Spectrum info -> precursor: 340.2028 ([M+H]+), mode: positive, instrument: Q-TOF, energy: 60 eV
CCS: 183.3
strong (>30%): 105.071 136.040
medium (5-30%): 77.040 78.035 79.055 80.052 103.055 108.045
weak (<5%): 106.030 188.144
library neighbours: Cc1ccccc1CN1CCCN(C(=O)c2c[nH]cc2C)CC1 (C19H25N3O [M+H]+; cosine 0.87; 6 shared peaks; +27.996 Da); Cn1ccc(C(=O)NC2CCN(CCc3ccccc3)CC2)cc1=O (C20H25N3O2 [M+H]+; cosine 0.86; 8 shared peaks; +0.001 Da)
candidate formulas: C20H25N3O2 (+2.5 ppm), C15H23F2N7 (-8.2 ppm), C13H30N3O5P (+9.5 ppm); 29 CHNOPSFCl formulas within 10 ppm
formula: C20H25N3O2
fragments: 136.040 C7H6NO2+, 105.071 C8H9+, 78.035 C5H4N+
diagnostic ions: 77.040 = phenyl
smiles: COc1ncccc1C(=O)NC1CCN(CCc2ccccc2)CC1
